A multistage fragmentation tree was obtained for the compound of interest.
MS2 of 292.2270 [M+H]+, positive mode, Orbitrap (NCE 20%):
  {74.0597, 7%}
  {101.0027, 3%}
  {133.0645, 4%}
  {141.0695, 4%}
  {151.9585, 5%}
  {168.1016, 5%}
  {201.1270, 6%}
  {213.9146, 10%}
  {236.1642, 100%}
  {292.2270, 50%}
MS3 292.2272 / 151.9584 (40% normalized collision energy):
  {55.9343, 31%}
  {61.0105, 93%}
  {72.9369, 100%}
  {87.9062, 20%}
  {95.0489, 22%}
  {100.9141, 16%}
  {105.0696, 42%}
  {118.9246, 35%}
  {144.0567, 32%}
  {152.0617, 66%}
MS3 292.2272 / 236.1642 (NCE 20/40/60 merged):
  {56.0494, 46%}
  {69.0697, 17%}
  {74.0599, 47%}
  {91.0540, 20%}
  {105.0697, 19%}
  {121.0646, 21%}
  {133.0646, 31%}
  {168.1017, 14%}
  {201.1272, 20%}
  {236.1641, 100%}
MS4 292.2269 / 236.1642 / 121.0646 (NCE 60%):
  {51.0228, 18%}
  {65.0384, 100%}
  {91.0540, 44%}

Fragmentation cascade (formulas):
C18H30NO2+, minus C4H8 gives C14H22NO2+, minus C6H13NO gives C8H9O+
- Formula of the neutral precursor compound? C18H29NO2
- Identify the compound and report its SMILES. CC(C)(C)NCC(O)COc1ccccc1C1CCCC1
- Compound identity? penbutolol
